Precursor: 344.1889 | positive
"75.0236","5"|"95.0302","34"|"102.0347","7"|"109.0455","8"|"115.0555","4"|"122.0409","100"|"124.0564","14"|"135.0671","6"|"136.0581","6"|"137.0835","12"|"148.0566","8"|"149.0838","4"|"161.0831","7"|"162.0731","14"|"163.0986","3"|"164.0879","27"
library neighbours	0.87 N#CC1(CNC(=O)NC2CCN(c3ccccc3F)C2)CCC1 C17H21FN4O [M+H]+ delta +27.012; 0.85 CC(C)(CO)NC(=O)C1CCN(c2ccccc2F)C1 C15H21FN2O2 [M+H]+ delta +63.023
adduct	[M+H]+
candidate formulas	C18H22FN5O (+2.3 ppm), C18H30FNS2 (+3.7 ppm), C19H31Cl2N (-5.0 ppm); 36 CHNOPSFCl formulas within 10 ppm
formula	C18H22FN5O
fragments	164.0879 C10H11FN+, 122.0409 C7H5FN+, 95.0302 C6H4F+
diagnostic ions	109.0455 = fluorobenzyl
smiles	Fc1ccccc1N1CCC(Nc2ccnc(N3CCOCC3)n2)C1
instrument	Bruker timsTOF Pro 2
collision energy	60 eV
ccs	188.0
